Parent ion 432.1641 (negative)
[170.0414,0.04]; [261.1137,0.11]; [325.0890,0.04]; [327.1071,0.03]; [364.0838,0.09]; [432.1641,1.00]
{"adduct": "[M-H]-", "formula": "C24H21F2N5O", "precursor_ion": "C24H20F2N5O-", "fragments": "327.1071 C17H13F2N4O-; 261.1137 C16H13N4-; 170.0414 C11H5FN-", "smiles": "c1(F)ccc(F)c(C(=O)N2CCC3(C2)Nc2cccnc2N=C3NCc2ccccc2)c1", "instrument": "Orbitrap ID-X", "collision_energy": "NCE 20%"}
